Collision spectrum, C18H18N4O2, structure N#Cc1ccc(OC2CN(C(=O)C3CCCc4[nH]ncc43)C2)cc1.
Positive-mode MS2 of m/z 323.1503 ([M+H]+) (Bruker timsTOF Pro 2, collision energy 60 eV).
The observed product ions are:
#mass	Abundance
77.039	189
80.050	101
93.045	131
93.058	43
94.053	91
94.066	459
103.055	23
104.050	101
106.053	59
119.061	50
121.077	999
